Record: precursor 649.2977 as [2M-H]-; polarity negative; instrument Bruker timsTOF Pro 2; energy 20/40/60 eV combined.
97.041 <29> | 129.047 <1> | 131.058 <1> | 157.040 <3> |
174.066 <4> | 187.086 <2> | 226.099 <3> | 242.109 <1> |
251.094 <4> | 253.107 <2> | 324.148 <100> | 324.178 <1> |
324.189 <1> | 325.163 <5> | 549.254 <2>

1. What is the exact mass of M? 325.1539
2. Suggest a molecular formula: C17H19N5O2
3. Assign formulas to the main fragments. 324.148 C17H18N5O2-, 174.066 C9H8N3O-, 157.040 C9H5N2O-, 97.041 C4H5N2O-
4. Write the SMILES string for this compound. CCc1nc(C2CCCN2C(=O)Cc2n[nH]c3ccccc23)no1
